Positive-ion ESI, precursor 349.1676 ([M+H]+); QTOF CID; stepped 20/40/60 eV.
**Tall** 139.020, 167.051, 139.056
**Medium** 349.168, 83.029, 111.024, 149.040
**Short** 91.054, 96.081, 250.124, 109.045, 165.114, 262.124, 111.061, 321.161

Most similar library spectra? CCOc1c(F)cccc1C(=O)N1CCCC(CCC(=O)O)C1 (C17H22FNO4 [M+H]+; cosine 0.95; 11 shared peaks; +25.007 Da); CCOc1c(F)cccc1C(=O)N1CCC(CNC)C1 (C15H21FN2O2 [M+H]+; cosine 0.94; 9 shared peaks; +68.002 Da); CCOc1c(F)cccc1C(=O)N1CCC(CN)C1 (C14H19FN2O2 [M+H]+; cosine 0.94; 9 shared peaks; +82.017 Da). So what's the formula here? C17H21FN4O3. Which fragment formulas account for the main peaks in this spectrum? 167.051 C9H8FO2+; 139.056 C8H8FO+; 139.020 C7H4FO2+. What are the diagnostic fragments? 109.045 = fluorobenzyl. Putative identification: 1-(2-ethoxy-3-fluorobenzoyl)-3-[(1H-1,2,3-triazol-1-yl)methyl]piperidin-3-ol. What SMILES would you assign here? CCOc1c(F)cccc1C(=O)N1CCCC(O)(Cn2ccnn2)C1.
